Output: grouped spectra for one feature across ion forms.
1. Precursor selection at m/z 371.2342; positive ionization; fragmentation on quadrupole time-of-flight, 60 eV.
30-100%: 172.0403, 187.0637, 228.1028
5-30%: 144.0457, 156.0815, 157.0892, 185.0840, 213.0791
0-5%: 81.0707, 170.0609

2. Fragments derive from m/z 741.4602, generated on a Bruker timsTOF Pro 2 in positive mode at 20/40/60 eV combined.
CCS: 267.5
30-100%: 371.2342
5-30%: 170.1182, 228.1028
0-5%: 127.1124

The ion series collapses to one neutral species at 370.2269 from 371.2342 as [M+H]+; 370.2265 from 741.4602 as [2M+H]+.
{"formula": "C22H30N2O3", "fragments": "from the [M+H]+ precursor, 228.1028 C14H14NO2+, 213.0791 C13H11NO2+, 187.0637 C11H9NO2+, 185.0840 C12H11NO+, 157.0892 C11H11N+", "smiles": "CCCC1(CO)CCN(C(=O)c2c(C)n(C3CC3)c3ccc(OC)cc23)C1"}
